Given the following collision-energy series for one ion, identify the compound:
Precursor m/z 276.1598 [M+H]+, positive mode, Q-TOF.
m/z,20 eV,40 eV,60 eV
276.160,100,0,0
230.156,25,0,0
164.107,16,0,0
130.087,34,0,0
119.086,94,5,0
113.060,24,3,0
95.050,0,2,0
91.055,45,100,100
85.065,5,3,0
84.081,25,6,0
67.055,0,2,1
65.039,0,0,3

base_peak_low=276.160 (C16H22NO3+); base_peak_high=91.055 (C7H7+)
- Which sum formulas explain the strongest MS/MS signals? 230.156 C15H20NO+, 164.107 C10H14NO+, 130.087 C6H12NO2+, 119.086 C9H11+, 113.060 C6H9O2+, 91.055 C7H7+, 84.081 C5H10N+
- Top-ranked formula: C16H21NO3
- Best-matching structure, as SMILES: CC(Cc1ccccc1)C(=O)NC(C)(C(=O)O)C1CC1
